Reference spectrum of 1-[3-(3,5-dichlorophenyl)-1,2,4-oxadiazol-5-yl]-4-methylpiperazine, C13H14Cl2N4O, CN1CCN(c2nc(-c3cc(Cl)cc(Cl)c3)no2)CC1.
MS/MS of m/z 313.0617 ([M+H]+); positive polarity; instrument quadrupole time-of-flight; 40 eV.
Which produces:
| m/z | rel. int. | ion |
|---|---|---|
| 212.9624 | 999 | C8H3Cl2N2O+ |
| 144.9612 | 686 | C6H3Cl2+ |
| 127.0871 | 679 |  |
| 98.0842 | 370 | C5H10N2+ |
| 85.0760 | 266 | C4H9N2+ |
| 82.0653 | 233 | C5H8N+ |
| 99.0920 | 197 | C5H11N2+ |
| 184.9668 | 168 | C7H3Cl2N2+ |
| 84.0679 | 145 | C4H8N2+ |
| 70.0285 | 132 |  |
| 172.9670 | 120 |  |
| 70.0651 | 116 | C4H8N+ |
| 171.9724 | 111 |  |
| 97.0765 | 103 | C5H9N2+ |
| 112.0633 | 72 |  |
Ion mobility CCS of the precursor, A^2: 183.7
